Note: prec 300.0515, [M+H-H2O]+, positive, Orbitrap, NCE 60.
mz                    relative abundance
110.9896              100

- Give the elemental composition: C16H15NO2S2
- SMILES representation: CC(O)(CNC(=O)c1ccsc1)c1cc2ccccc2s1
